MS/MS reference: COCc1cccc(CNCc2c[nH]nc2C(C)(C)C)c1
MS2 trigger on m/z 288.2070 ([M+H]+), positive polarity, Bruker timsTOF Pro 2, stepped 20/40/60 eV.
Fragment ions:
strong (>30%): 105.0704 [C8H9+] 256.1815 [C16H22N3+]
medium (5-30%): 77.0387 [C6H5+] 79.0545 [C6H7+] 95.0130 103.0546 [C8H7+] 132.0814 [C9H10N+] 227.1552 [C15H19N2+] 288.2085 [C17H26N3O+]
weak (<5%): 171.0930 [C11H11N2+]
CCS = 162.6
